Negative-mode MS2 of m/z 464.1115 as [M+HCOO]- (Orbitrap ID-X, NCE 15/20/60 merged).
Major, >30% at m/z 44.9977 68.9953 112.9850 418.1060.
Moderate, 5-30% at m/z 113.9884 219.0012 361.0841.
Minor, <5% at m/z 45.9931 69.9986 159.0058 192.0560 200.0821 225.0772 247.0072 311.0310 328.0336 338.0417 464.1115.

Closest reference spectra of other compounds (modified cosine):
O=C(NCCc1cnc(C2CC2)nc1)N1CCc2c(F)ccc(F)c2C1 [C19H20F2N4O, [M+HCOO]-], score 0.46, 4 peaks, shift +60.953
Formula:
C22H18ClN5O2
Output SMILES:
CNC(=O)c1ccc(-c2cnc3cnc(C(=O)N(C)c4ccc(Cl)cc4)cn23)cc1
